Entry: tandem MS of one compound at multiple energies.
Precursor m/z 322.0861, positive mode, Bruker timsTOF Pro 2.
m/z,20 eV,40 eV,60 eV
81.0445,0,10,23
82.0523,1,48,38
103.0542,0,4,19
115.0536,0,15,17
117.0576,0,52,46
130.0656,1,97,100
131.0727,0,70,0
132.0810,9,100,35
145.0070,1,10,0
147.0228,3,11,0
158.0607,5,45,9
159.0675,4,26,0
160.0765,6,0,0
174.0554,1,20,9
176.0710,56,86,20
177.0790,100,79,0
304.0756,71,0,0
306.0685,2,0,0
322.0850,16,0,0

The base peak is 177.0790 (C10H11NO2+) when the collision energy is low and 130.0656 (C9H8N+) when it is high.
ADDUCT	[M+H]+
FRAGMENTS	304.0756 C14H14N3O3S+; 177.0790 C10H11NO2+; 176.0710 C10H10NO2+; 174.0554 C10H8NO2+; 159.0675 C10H9NO+; 158.0607 C10H8NO+; 145.0070 C4H5N2O2S+; 132.0810 C9H10N+
FORMULA	C14H15N3O4S
SMILES	Cn1cc(S(=O)(=O)N2CCCc3c(C(=O)O)cccc32)cn1
